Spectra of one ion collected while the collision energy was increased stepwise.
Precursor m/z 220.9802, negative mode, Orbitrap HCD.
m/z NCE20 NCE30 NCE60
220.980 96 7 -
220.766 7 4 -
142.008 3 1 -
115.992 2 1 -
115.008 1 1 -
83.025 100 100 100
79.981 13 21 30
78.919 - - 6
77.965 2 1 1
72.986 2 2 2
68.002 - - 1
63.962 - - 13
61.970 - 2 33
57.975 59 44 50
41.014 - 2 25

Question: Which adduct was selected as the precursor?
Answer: [M-H]-
Question: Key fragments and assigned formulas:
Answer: 79.981 H2NO2S-; 63.962 O2S-; 61.970 NOS-
Question: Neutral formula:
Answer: C4H6N4O3S2
Question: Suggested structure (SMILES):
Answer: CC(=O)Nc1nnc(S(N)(=O)=O)s1
Question: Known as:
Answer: acetazolamide
